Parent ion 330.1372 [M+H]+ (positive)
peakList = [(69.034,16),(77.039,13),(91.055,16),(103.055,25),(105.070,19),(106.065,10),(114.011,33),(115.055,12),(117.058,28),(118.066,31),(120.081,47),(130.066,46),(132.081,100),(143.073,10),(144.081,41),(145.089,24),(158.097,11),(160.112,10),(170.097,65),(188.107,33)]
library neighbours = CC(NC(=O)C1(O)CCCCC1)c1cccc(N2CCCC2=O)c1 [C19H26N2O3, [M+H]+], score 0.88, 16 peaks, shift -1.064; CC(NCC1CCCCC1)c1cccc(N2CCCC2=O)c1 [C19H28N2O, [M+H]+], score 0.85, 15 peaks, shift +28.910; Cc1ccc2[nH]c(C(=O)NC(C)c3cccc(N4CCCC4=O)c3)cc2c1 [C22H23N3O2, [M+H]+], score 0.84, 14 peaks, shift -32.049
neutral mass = 329.1295
formula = C18H20ClN3O
smiles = c1ccc(N2CCCC2=O)cc1C(C)NCc1ccncc1Cl
instrument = Bruker timsTOF Pro 2
collision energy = 60 eV
ccs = 168.0
